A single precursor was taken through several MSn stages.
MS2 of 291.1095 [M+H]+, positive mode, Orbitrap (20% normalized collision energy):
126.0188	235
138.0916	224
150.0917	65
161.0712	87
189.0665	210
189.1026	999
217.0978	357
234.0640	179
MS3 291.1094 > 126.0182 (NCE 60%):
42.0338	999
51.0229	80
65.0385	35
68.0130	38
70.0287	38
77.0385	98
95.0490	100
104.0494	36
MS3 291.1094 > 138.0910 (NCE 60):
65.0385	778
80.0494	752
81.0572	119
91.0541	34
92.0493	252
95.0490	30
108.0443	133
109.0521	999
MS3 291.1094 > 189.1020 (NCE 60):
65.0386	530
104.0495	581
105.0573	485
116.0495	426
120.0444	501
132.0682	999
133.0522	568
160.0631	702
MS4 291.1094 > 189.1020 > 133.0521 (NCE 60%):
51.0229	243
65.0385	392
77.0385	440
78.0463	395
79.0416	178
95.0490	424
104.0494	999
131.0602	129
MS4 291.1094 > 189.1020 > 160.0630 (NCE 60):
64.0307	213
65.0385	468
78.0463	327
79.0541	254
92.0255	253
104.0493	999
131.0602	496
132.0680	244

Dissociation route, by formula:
C13H15N4O4+ -(C5H3N3O3)-> C8H12NO+
Predicted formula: C13H14N4O4
Write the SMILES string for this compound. CCOc1ccccc1NC(=O)c1cn(CC(=O)O)nn1
